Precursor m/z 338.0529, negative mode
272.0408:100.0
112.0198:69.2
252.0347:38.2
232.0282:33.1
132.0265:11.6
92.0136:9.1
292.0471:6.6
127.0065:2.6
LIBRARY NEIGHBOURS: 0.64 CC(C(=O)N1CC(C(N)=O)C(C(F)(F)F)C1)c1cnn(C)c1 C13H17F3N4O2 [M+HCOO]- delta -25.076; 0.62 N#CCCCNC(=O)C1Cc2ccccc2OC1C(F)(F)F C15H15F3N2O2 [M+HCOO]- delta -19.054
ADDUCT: [M+HCOO]-
FORMULA: C11H11ClF3N3O
GROUPS: amide; pyridine; pyrrolidine; trifluoromethyl; aryl chloride
SMILES: NC(=O)C1CN(c2ccc(Cl)cn2)CC1C(F)(F)F
NAME: (3S,4S)-1-(5-chloropyridin-2-yl)-4-(trifluoromethyl)pyrrolidine-3-carboxamide
INSTRUMENT: Bruker timsTOF Pro 2
COLLISION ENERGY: 20 eV
CCS: 168.3
